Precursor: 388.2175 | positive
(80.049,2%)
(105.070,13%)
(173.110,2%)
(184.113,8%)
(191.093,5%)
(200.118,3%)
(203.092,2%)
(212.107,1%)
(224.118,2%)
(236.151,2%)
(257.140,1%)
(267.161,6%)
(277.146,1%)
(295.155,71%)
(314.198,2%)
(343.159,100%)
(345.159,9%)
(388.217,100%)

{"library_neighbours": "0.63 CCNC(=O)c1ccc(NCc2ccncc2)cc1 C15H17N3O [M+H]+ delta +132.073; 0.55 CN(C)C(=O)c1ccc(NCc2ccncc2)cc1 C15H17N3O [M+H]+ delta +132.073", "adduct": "[M+H]+", "formula": "C20H29N5OS", "fragments": "343.159 C18H23N4OS+; 295.155 C17H19N4O+; 267.161 C16H19N4+; 200.118 C12H14N3+; 191.093 C9H11N4O+; 105.070 C8H9+", "smiles": "CSC1CN(CC(=O)N=c2cc[nH]n2Cc2cccc(C)c2)CC1N(C)C", "instrument": "Bruker timsTOF Pro 2", "collision_energy": "20 eV", "ccs": "191.7"}
